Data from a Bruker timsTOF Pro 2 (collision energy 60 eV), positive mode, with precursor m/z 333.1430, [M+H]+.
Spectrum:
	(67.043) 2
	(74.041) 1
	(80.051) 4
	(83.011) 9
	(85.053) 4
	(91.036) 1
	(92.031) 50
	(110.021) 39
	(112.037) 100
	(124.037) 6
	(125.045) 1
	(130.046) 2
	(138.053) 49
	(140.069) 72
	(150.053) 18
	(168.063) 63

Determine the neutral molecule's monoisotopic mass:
332.1348
Propose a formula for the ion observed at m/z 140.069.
C5H9F3N+
MolecularFormula:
C15H19F3N2O3
Detected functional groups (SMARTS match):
amide; phenol; tertiary amine; benzene ring; morpholine; trifluoromethyl
Proposed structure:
CCc1ccc(O)c(NC(=O)C2COCCN2CC(F)(F)F)c1
